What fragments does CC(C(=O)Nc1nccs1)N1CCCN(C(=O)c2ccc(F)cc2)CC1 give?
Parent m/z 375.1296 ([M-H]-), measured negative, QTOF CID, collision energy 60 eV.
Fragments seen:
strong (>30%): 95.028 97.994 [C3H2N2S-] 99.002 [C3H3N2S-] 317.142
medium (5-30%): 137.042 138.036 [C7H5FNO-] 138.069 164.052 [C9H7FNO-] 275.124
weak (<5%): 96.045 [C5H6NO-] 124.078 126.002 [C5H4NOS-] 140.081 148.053 152.083 166.099 [C8H12N3O-] 174.073 [C11H9FN-]
Ion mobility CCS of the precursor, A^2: 186.4
